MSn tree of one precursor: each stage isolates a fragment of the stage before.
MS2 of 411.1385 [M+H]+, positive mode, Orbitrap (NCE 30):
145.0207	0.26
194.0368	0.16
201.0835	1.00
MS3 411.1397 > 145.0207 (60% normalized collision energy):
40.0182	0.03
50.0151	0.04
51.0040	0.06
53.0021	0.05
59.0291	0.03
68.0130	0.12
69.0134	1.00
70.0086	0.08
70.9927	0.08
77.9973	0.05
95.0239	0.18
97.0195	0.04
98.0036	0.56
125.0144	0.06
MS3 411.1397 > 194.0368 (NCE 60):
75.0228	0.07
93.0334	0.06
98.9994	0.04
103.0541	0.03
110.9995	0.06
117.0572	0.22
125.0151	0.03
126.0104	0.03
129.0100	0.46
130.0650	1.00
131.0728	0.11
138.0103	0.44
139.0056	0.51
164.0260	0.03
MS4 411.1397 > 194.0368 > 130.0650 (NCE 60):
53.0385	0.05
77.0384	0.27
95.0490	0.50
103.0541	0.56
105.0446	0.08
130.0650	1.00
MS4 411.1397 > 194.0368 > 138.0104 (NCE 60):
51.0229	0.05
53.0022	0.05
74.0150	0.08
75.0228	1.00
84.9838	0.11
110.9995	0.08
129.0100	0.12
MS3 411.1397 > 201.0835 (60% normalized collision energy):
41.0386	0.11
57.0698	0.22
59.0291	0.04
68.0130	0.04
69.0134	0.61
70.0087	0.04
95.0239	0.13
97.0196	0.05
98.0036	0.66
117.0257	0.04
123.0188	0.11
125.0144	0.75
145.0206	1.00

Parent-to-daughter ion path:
C19H22ClF2N4O2+ -(C14H19ClN2O)-> C5H3F2N2O+
C19H22ClF2N4O2+ -(C9H13F2N3O)-> C10H9ClNO+ -(CHClO)-> C9H8N+
C19H22ClF2N4O2+ -(C9H13F2N3O)-> C10H9ClNO+ -(C3H4O)-> C7H5ClN+
C19H22ClF2N4O2+ -(C10H11ClN2O)-> C9H11F2N2O+
FORMULA: C19H21ClF2N4O2
SMILES: CC(C)Cn1ncc(C(=O)NC2CCN(c3ccc(Cl)cc3)C2=O)c1C(F)F
